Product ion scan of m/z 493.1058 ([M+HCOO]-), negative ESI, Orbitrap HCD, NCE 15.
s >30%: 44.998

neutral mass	448.1084
formula	C19H21ClN6O3S
precursor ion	C20H22ClN6O5S-
groups	methoxy, sulfonamide, benzene ring, pyrrolidine, imidazole, pyrimidine, aryl chloride
name	6-[5-(5-chloro-2-methoxybenzenesulfonyl)-octahydropyrrolo[3,4-c]pyrrol-2-yl]-9-methyl-9H-purine
smiles	COc1ccc(Cl)cc1S(=O)(=O)N1CC2CN(c3ncnc4c3ncn4C)CC2C1
